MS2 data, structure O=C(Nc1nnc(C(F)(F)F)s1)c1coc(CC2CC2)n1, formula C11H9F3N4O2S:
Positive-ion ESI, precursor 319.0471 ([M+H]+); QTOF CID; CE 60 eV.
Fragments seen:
| peak_mz | relative abundance | assignment |
| ---: | ---: | ---: |
| 67.0544 | 176 |  |
| 77.0391 | 430 |  |
| 80.0499 | 115 | C5H6N+ |
| 83.0502 | 105 |  |
| 85.9701 | 188 |  |
| 87.0008 | 419 | C2H3N2S+ |
| 92.0491 | 151 | C6H6N+ |
| 93.0578 | 484 |  |
| 94.0658 | 894 |  |
| 96.0091 | 138 | C4H2NO2+ |
| 122.0603 | 999 | C7H8NO+ |
| 150.0554 | 717 | C8H8NO2+ |
CCS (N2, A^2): 167.1
